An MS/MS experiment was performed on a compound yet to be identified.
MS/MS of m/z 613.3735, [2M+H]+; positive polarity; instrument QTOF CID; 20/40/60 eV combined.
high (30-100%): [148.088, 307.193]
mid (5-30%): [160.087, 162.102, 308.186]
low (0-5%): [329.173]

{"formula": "C19H22N4", "smiles": "Cc1cc(C)n2c(CNC3CCc4c(C)cccc43)cnc2n1", "name": "N-({5,7-dimethylimidazo[1,2-a]pyrimidin-3-yl}methyl)-4-methyl-2,3-dihydro-1H-inden-1-amine"}
